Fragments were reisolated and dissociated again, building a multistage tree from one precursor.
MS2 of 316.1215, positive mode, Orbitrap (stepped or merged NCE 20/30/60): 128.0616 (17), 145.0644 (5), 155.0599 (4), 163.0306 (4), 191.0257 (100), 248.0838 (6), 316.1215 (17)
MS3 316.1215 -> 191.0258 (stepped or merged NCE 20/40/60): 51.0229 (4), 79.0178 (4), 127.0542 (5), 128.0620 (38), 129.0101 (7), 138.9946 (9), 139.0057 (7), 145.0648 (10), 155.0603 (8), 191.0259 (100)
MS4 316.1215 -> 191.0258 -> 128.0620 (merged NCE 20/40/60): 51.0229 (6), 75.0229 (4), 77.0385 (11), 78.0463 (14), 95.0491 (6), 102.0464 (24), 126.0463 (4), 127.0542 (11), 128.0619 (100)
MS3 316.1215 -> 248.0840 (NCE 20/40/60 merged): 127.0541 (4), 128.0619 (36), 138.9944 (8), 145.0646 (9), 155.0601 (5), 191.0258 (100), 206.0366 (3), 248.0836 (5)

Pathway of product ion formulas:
C17H19ClN3O+ -(C6H11N3)-> C11H8ClO+ -(CClO)-> C10H8+
C17H19ClN3O+ -(C3H4N2)-> C14H15ClNO+
Ion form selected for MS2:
[M+H]+
So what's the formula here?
C17H18ClN3O
Propose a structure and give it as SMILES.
Clc1cccc(-c2ccc(CNCCCn3ccnc3)o2)c1
Putative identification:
N-{[5-(3-chlorophenyl)-2-furyl]methyl}-N-[3-(1H-imidazol-1-yl)propyl]amine
